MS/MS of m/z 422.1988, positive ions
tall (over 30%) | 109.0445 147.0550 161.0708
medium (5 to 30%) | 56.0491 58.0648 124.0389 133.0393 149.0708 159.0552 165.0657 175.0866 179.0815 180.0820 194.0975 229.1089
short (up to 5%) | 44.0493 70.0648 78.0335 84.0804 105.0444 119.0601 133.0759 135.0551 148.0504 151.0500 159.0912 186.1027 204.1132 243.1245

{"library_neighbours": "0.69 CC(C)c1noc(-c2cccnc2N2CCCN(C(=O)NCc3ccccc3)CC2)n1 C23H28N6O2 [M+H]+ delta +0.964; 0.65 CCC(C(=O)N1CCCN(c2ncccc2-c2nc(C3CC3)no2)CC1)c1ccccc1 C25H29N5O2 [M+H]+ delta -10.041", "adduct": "[M+H]+", "formula": "C23H24FN5O2", "precursor_ion": "C23H25FN5O2+", "smiles": "O=C(Cc1ccc(F)cc1)N1CCCN(c2ncccc2-c2nc(C3CC3)no2)CC1", "name": "1-{4-[3-(3-CYCLOPROPYL-1,2,4-OXADIAZOL-5-YL)PYRIDIN-2-YL]-1,4-DIAZEPAN-1-YL}-2-(4-FLUOROPHENYL)ETHAN-1-ONE", "instrument": "Orbitrap ID-X", "collision_energy": "NCE 60"}
